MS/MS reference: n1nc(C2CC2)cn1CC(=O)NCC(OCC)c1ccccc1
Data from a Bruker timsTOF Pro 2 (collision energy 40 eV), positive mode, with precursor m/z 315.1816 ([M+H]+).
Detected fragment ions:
+++ (>30%) | 120.082 [C8H10N+], 115.055 [C9H7+], 91.055 [C7H7+], 117.071 [C9H9+], 132.082 [C9H10N+], 117.058 [C8H7N+], 118.066 [C8H8N+], 94.066 [C6H8N+], 103.055 [C8H7+]
++ (5-30%) | 130.066 [C9H8N+], 105.070 [C8H9+], 110.072 [C5H8N3+], 156.082 [C11H10N+]
